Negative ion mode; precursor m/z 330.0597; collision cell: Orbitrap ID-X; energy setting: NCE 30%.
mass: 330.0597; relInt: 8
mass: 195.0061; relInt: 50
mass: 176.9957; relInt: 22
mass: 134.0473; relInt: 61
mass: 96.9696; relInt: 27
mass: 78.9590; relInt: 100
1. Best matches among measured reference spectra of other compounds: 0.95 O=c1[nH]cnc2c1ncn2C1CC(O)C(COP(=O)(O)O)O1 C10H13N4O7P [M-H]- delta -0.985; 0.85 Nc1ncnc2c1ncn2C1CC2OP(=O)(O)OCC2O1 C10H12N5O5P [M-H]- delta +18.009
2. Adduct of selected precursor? [M-H]-
3. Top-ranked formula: C10H14N5O6P
4. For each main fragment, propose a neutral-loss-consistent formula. 195.0061 C5H8O6P-, 134.0473 C5H4N5-, 78.9590 O3P-
5. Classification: Purine deoxyribonucleotides
6. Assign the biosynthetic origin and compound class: Carbohydrates; Nucleosides; Purine nucleos(t)ides
7. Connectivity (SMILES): Nc1ncnc2c1ncn2C1CC(O)C(COP(=O)(O)O)O1
8. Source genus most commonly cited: Homo
